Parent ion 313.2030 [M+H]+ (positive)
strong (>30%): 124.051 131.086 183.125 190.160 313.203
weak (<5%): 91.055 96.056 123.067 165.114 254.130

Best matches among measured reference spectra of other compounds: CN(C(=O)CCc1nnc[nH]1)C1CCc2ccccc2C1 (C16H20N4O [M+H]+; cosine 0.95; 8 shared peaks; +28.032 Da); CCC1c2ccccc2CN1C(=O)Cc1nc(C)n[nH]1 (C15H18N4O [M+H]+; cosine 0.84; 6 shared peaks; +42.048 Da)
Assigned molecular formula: C18H24N4O
Q: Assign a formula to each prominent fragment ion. 190.160 C13H20N+, 131.086 C10H11+, 124.051 C5H6N3O+
Note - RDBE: 9
Suggested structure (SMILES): CCCN(C(=O)CCc1nnc[nH]1)C1CCc2ccccc2C1
Best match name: N-propyl-N-(1,2,3,4-tetrahydronaphthalen-2-yl)-3-(4H-1,2,4-triazol-3-yl)propanamide
Which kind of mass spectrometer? Bruker timsTOF Pro 2
CE: 20 eV
CCS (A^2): 183.2
